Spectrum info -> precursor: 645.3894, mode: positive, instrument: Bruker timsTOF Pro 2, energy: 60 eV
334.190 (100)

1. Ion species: [2M+Na]+
2. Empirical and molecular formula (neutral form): C19H25N3O
3. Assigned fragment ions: 334.190 C19H25N3NaO+
4. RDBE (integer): 9
